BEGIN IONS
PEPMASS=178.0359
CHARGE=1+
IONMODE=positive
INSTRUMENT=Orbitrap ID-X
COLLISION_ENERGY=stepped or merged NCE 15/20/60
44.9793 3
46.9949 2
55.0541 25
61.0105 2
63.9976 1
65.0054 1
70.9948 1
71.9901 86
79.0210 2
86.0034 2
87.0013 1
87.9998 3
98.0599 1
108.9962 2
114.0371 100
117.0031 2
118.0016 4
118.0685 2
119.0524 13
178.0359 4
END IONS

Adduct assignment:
[M+H]+
Mass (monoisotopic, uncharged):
177.0282
State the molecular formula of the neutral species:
C6H11NOS2
Give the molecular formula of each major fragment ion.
119.0524 C5H11OS+, 114.0371 C5H8NS+, 71.9901 C2H2NS+, 55.0541 C4H7+
Identity:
4-Methylsulfinylbutyl isothiocyanate
Enter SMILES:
C[S+]([O-])CCCCN=C=S
